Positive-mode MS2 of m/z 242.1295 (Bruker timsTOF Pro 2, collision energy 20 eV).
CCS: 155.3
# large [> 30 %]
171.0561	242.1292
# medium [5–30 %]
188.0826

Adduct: [M+H]+
Neutral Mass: 241.1215
Formula: C14H15N3O
Smiles: O=C(NCC1CC1)c1c[nH]nc1-c1ccccc1
